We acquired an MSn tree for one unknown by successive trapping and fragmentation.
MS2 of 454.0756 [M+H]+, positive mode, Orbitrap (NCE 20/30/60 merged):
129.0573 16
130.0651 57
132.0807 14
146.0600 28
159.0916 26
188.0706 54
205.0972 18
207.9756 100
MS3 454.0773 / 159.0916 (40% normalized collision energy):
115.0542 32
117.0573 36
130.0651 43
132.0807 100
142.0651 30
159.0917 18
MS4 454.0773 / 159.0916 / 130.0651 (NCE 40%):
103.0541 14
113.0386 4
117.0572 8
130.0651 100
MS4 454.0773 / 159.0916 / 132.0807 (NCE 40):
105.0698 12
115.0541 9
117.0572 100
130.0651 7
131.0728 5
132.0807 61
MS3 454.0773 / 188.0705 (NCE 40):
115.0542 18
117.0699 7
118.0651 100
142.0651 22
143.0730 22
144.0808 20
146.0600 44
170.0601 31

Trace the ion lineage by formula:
C22H21BrN3O3+, minus C12H10BrNO3 gives C10H11N2+, minus CH3N gives C9H8N+
C22H21BrN3O3+, minus C12H10BrNO3 gives C10H11N2+, minus CHN gives C9H10N+
C22H21BrN3O3+, minus C11H11BrN2O gives C11H10NO2+
- Composition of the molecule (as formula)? C22H20BrN3O3
- Annotation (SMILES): c1cccc2[nH]cc(CC(NC(=O)CCn3ccc4c(Br)cccc43)C(=O)O)c12
